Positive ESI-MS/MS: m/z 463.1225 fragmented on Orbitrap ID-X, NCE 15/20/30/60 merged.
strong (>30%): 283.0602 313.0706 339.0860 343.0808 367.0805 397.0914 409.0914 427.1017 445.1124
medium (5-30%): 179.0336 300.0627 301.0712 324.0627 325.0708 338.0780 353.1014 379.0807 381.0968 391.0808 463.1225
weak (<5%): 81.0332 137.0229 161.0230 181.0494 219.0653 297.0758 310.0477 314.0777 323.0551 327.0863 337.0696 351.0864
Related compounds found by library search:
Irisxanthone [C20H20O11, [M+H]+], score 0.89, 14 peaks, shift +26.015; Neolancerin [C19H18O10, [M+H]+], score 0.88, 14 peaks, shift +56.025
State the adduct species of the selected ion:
[M+H]+
Monoisotopic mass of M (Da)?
462.1162
What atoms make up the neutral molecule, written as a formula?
C22H22O11
Peak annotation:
367.0805 C20H15O7+, 343.0808 C18H15O7+, 313.0706 C17H13O6+
DBE:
12
Chemical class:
Phenylpropanoids and polyketides > Flavonoids
Proposed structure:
COc1cc2oc(-c3ccc(O)c(O)c3)cc(=O)c2c(O)c1C1OC(CO)C(O)C(O)C1O
Library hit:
Swertiajaponin
